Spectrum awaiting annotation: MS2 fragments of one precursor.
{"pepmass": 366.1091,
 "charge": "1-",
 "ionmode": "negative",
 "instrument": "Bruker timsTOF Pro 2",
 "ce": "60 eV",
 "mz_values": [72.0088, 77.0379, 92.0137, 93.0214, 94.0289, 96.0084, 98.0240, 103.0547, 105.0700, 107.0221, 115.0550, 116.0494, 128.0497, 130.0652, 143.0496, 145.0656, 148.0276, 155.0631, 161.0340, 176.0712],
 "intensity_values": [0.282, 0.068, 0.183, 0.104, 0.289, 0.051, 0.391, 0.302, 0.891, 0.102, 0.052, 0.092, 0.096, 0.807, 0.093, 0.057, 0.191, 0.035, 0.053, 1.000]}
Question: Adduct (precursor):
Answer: [M-H]-
Question: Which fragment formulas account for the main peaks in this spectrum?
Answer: 176.0712 C10H10NO2-, 130.0652 C9H8N-, 105.0700 C8H9-
Question: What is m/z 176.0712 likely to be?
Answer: C10H10NO2-
Question: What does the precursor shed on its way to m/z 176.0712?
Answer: C9H6N2O3
Question: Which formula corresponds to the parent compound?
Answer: C19H17N3O5
Question: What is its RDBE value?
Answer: 13
Question: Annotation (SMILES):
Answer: c12ccccc1CN(C(=O)CCc1nc(-c3ccco3)no1)C(C(=O)O)C2
Question: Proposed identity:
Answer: 2-{3-[3-(furan-2-yl)-1,2,4-oxadiazol-5-yl]propanoyl}-1,2,3,4-tetrahydroisoquinoline-3-carboxylic acid
